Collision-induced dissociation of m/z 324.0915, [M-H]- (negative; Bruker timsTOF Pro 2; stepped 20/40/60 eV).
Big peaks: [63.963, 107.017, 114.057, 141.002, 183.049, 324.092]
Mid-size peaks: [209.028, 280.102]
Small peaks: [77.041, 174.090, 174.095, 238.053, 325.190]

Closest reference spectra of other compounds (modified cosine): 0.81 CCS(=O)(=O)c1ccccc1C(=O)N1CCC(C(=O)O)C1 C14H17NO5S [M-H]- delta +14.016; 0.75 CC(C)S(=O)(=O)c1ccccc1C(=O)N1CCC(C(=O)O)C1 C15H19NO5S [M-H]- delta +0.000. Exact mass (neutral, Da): 325.0984. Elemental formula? C15H19NO5S. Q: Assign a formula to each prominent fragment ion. 183.049 C9H11O2S-; 141.002 C6H5O2S-; 114.057 C5H8NO2-. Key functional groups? carboxylic acid, amide, sulfone, benzene ring, pyrrolidine. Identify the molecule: 1-[2-(propane-1-sulfonyl)benzoyl]pyrrolidine-3-carboxylic acid. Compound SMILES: c1ccc(S(=O)(=O)CCC)c(C(=O)N2CCC(C(=O)O)C2)c1.
